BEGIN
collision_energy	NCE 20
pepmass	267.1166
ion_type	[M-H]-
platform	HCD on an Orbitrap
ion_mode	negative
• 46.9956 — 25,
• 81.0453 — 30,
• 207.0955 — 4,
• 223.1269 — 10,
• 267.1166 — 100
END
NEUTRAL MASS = 268.1245
FORMULA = C13H20N2O2S
FRAGMENTS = 223.1269 C12H19N2S-; 81.0453 C4H5N2-; 46.9956 CH3S-
GROUPS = carboxylic acid, thioether, pyrazole
SMILES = CSCC1CCC(C(=O)O)(n2cc(C)cn2)CC1
NAME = 1-(4-methyl-1H-pyrazol-1-yl)-4-[(methylsulfanyl)methyl]cyclohexane-1-carboxylic acid
